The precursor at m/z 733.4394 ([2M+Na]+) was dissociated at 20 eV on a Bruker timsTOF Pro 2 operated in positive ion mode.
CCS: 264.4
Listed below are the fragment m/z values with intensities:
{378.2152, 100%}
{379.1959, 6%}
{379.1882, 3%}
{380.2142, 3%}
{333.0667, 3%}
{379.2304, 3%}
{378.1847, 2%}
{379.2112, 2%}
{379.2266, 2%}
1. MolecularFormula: C21H29N3O2
2. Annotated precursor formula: C42H58N6NaO4+
